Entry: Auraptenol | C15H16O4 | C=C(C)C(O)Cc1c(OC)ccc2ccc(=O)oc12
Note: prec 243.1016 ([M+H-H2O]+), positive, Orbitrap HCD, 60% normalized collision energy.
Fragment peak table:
Large (above 30% of base peak)	103.054 [C8H7+] 115.054 [C9H7+] 131.049 [C9H7O+]
Medium (5-30%)	41.039 [C3H5+] 91.054 [C7H7+] 95.049 117.070 [C9H9+] 128.062 129.070 141.070 145.065 [C10H9O+] 171.044 [C11H7O2+] 185.060 [C12H9O2+]
Small (below 5%)	65.038 [C5H5+] 77.038 [C6H5+] 143.049 [C10H7O+] 157.065 [C11H9O+] 213.055 [C13H9O3+]
